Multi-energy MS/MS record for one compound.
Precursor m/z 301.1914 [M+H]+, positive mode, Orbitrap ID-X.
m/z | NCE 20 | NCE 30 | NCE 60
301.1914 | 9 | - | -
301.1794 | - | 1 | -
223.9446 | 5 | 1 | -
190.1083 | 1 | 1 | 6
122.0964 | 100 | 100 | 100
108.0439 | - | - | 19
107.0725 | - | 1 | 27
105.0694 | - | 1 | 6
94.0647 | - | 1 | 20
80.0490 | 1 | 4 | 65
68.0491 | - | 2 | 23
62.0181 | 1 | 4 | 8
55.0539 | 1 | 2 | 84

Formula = C18H24N2O2
Smiles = CC(C)Oc1ccc(NC(=O)C(C(C)C)n2cccc2)cc1
